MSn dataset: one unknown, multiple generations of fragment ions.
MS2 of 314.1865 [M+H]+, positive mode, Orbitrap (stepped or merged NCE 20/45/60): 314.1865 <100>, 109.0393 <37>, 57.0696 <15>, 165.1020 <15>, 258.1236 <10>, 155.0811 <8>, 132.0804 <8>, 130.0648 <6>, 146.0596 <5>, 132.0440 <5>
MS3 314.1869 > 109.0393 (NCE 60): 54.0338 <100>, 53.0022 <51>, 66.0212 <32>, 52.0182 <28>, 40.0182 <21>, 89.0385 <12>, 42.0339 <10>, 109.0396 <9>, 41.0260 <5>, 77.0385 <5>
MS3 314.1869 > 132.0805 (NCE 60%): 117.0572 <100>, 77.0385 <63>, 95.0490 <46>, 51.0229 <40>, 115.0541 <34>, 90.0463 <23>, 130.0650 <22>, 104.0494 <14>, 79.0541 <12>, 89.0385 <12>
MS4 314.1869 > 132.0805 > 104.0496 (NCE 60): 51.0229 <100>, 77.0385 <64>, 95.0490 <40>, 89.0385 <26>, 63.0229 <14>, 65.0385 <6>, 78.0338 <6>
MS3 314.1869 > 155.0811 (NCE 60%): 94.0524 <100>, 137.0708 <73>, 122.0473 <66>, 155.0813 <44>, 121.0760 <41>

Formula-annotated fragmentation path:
C18H24N3O2+ -(C13H19NO)-> C5H5N2O+
C18H24N3O2+ -(C9H14N2O2)-> C9H10N+ -(C2H4)-> C7H6N+
- Which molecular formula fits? C18H23N3O2
- Report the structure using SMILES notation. Cn1nc(C(C)(C)C)cc1C(=O)N1CC(CO)c2ccccc21
